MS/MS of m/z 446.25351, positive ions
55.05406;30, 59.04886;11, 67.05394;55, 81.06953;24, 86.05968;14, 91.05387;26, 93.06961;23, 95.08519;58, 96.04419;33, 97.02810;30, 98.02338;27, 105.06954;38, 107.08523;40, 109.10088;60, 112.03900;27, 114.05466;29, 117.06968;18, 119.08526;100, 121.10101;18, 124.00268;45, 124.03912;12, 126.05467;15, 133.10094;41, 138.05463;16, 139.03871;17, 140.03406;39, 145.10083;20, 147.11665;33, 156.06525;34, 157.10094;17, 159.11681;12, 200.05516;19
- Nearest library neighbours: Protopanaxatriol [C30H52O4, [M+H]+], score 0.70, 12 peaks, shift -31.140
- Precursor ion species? [M+H]+
- what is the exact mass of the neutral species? 445.2464
- Which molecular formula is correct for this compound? C25H35NO6
- Classification: Lipids and lipid-like molecules > Prenol lipids > Sesquiterpenoids
- Assigned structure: CC=C(C)C1C=CC2CC(C)CC(C)C2C1C(O)=C1C(=O)NC(CC(C)(O)C(=O)O)C1=O
- Source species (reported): Chaetomium globosum
- Which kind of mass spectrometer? Orbitrap ID-X
- Which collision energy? 60% (normalized)
